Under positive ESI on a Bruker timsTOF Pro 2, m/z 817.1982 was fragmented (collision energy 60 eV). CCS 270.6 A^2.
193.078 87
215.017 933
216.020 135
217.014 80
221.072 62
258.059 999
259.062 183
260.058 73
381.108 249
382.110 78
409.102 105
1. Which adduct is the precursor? [2M+H]+
2. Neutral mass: 408.0944
3. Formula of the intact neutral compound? C22H17FN2O3S
4. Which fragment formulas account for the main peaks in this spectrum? 409.102 C22H18FN2O3S+; 221.072 C11H10FN2O2+
5. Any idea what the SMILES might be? O=C1NCCN(C(=O)c2cc3c(s2)-c2ccccc2OC3)C1c1ccccc1F
6. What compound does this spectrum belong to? 3-(2-fluorophenyl)-4-{4H-thieno[3,2-c]chromene-2-carbonyl}piperazin-2-one
